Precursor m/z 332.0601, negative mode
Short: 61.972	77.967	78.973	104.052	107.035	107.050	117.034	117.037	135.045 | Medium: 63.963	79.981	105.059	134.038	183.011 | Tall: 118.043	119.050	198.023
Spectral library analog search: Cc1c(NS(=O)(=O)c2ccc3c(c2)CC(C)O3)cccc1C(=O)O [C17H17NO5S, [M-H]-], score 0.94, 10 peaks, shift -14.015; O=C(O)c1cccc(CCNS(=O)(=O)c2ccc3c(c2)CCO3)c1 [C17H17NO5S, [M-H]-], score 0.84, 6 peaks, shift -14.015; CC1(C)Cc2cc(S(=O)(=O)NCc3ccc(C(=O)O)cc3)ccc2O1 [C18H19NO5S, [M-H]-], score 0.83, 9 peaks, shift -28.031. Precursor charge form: [M-H]-. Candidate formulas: C16H15NO5S (+0.8 ppm), C8H11F4N5O5 (-6.8 ppm), C12H6F3N9 (-7.4 ppm), C14H14F3NO3S (+8.2 ppm), C12H11N7O3S (+8.9 ppm); 77 CHNOPSFCl formulas within 10 ppm. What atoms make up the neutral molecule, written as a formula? C16H15NO5S. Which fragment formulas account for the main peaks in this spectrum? 198.023 C8H8NO3S-; 183.011 C8H7O3S-; 134.038 C8H6O2-; 119.050 C8H7O-; 118.043 C8H6O-; 105.059 C7H7N-; 79.981 H2NO2S-; 63.963 O2S-. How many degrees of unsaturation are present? 10. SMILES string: Cc1c(NS(=O)(=O)c2ccc3c(c2)CCO3)cccc1C(=O)O. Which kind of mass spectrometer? Bruker timsTOF Pro 2. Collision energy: 60 eV. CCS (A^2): 167.6.
